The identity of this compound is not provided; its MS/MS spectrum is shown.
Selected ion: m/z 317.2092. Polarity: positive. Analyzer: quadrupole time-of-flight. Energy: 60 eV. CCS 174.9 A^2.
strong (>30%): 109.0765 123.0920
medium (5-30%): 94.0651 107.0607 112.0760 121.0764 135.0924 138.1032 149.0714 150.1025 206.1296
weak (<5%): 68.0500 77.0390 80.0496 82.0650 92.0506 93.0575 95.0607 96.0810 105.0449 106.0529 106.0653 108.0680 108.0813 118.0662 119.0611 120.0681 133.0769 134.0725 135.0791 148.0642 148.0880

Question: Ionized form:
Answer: [M+H]+
Question: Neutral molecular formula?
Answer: C16H24N6O
Question: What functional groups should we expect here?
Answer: amide, secondary amine, pyrrolidine, pyrazole
Question: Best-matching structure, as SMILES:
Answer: Cc1c(C2CNCC2C(=O)N(C)CCn2cccn2)cnn1C
Question: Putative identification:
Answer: (3R,4S)-4-(1,5-dimethyl-1H-pyrazol-4-yl)-N-methyl-N-[2-(1H-pyrazol-1-yl)ethyl]pyrrolidine-3-carboxamide
